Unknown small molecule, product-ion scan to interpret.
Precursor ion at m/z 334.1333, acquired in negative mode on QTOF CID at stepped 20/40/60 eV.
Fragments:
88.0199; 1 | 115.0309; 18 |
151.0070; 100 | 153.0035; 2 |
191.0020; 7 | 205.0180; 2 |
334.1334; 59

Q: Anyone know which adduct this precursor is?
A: [M-H]-
Q: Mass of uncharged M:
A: 335.1401
Q: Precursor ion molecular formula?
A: C17H21ClN3O2-
Q: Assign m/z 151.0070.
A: C7H4ClN2-
Q: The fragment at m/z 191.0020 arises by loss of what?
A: C8H17NO
Q: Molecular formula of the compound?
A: C17H22ClN3O2
Q: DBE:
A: 8
Q: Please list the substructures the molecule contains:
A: amide; alcohol; tertiary amine; nitrile; benzene ring; piperidine; aryl chloride
Q: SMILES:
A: N#Cc1ccc(NC(=O)CCN2CCCCC2CCO)cc1Cl
